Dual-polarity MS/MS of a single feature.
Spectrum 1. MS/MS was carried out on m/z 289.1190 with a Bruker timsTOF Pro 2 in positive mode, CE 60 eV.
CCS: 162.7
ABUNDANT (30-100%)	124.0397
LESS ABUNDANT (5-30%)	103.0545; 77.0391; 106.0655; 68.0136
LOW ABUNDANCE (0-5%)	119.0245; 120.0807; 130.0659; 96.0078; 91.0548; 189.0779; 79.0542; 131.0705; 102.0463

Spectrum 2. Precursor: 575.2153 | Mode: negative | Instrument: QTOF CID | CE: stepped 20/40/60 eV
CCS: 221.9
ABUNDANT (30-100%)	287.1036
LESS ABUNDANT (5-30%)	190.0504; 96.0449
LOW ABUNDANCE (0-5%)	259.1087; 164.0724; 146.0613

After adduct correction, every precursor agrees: 288.1117 from 289.1190 as [M+H]+, 288.1113 from 575.2153 as [2M-H]-.
What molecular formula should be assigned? C15H16N2O4. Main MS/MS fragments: from the [2M-H]- precursor, 287.1036 C15H15N2O4-, 259.1087 C14H15N2O3-, 190.0504 C10H8NO3-, 96.0449 C5H6NO-. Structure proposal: c1c(CCC(=O)O)cccc1NC(=O)c1ncoc1CC.
